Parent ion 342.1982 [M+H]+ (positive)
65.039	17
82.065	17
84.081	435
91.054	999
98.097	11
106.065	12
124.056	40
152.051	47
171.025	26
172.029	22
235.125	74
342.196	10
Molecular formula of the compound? C20H24FN3O
Fragment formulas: 235.125 C13H16FN2O+, 152.051 C8H7FNO+, 124.056 C7H7FN+, 91.054 C7H7+, 84.081 C5H10N+
Diagnostic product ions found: 91.054 = benzyl/tropylium, 84.081 = tetrahydropyridinium (piperidine type)
Detected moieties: amide; secondary amine; benzene ring; pyridine; piperidine; aryl fluoride
Identified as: 1-[3-(benzylamino)piperidin-1-yl]-3-(5-fluoropyridin-3-yl)propan-1-one
Report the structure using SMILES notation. O=C(CCc1cncc(F)c1)N1CCCC(NCc2ccccc2)C1
Instrument: Bruker timsTOF Pro 2
Collision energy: 40 eV
Collision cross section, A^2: 173.6
